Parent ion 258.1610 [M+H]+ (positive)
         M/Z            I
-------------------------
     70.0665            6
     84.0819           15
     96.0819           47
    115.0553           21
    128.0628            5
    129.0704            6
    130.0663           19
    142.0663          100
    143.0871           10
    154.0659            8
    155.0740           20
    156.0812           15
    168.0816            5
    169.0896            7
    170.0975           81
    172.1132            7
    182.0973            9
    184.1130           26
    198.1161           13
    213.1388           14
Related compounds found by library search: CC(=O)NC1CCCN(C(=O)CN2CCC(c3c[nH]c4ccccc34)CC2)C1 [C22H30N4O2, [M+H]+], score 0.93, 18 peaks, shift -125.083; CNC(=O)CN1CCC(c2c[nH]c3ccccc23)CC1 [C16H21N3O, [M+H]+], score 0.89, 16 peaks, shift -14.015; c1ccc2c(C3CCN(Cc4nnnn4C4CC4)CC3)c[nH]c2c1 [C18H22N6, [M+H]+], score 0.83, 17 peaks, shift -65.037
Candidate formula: C15H19N3O
Elemental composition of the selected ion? C15H20N3O+
Interpreted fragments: 170.0975 C12H12N+, 142.0663 C10H8N+, 96.0819 C6H10N+
Notes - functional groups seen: amide, tertiary amine, benzene ring, indole, piperidine
Give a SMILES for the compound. NC(=O)CN1CCC(c2c[nH]c3ccccc23)CC1
So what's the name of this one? 2-[4-(1H-indol-3-yl)piperidin-1-yl]acetamide
MS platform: Bruker timsTOF Pro 2
Which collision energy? 40 eV
CCS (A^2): 166.4
